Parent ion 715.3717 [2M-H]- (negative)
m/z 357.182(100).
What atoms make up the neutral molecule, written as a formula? C20H26N2O4
Label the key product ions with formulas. 357.182 C20H25N2O4-
Instrument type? Bruker timsTOF Pro 2
Which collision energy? 20 eV
CCS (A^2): 269.2
